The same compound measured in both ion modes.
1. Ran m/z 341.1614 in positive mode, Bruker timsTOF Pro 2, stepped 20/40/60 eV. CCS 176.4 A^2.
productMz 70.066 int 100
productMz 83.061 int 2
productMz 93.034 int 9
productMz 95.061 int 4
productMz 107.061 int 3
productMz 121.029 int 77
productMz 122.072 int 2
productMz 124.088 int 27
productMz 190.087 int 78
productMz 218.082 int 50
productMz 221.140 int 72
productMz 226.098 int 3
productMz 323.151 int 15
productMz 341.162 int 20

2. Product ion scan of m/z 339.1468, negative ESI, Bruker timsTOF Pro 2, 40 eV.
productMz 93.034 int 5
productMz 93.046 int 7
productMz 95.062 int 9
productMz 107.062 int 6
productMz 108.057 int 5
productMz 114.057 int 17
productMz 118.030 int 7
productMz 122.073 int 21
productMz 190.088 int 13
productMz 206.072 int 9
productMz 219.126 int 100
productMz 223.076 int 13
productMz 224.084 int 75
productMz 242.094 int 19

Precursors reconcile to 340.1541 from 341.1614 as [M+H]+, 340.1541 from 339.1468 as [M-H]-.
Q: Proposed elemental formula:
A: C18H20N4O3
Q: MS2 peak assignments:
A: from the [M+H]+ precursor, 221.140 C11H17N4O+, 218.082 C12H12NO3+, 190.087 C11H12NO2+, 121.029 C7H5O2+, 70.066 C4H8N+
Q: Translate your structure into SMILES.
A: Cc1nccc(CNC(=O)C2CCCN2C(=O)c2ccccc2O)n1
Q: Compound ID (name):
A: 1-(2-hydroxybenzoyl)-N-[(2-methylpyrimidin-4-yl)methyl]pyrrolidine-2-carboxamide
